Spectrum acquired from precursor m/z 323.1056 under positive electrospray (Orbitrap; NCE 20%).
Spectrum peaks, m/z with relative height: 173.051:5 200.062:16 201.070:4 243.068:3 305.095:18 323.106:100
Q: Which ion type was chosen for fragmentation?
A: [M+H]+
Q: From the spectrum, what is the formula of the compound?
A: C16H11FN6O
Q: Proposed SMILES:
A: O=C(NNc1nc2cc(F)ccc2n2cccc12)c1cnccn1
